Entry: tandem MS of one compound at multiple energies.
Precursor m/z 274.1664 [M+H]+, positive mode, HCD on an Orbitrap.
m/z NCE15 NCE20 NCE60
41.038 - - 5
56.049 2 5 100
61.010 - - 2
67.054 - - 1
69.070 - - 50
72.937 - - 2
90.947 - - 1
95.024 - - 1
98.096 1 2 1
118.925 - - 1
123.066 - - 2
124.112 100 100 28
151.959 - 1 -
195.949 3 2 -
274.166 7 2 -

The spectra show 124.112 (C8H14N+) as the strongest signal at low energy, with 56.049 (C3H6N+) taking its place at high energy.
Top-ranked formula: C14H19N5O
Please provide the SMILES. Cn1ccc(-c2noc(C3CCN3C3CCCC3)n2)n1
